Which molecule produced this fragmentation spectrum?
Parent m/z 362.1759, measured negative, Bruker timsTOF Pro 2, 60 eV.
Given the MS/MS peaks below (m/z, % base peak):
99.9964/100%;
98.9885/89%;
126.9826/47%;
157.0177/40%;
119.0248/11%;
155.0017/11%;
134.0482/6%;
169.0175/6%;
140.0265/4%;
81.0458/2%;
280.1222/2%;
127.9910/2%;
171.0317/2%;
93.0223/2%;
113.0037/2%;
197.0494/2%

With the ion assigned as [M-H]-, the free molecule has mass 362.1759 + 1.0073 = 363.1832.
Mass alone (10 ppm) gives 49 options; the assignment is C18H26ClN5O, error +1.6 ppm, RDBE 8.
How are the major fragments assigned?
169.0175 C7H6ClN2O-, loss of C11H19N3
157.0177 C6H6ClN2O-, loss of C12H19N3
155.0017 C6H4ClN2O-, loss of C12H21N3
119.0248 C6H3N2O-, loss of C12H22ClN3
99.9964 C4H3ClN-, loss of C14H22N4O
98.9885 C4H2ClN-, loss of C14H23N4O
Substructures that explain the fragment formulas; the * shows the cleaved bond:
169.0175 *CN(C)C(=O)c1cc(Cl)c[nH]1
157.0177 *N(C)C(=O)c1cc(Cl)c[nH]1
155.0017 *N(C)C(=O)c1cc(Cl)c[nH]1
119.0248 *c1c[nH]c(C(=O)N(*)C)c1
This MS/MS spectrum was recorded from CCN1CCCC(CN(C)C(=O)c2cc(Cl)c[nH]2)C1c1cnn(C)c1, which has the formula C18H26ClN5O.
